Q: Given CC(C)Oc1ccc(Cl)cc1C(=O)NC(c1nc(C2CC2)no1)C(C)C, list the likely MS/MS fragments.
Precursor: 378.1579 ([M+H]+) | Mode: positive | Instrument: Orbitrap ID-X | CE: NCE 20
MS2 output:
197.036:100[C10H10ClO2+] 182.129:58[C9H16N3O+] 336.111:40[C16H19ClN3O3+] 72.081:36[C4H10N+] 154.989:33[C7H4ClO2+] 43.018:16[C2H3O+] 165.102:11[C9H13N2O+] 226.063:11[C11H13ClNO2+]
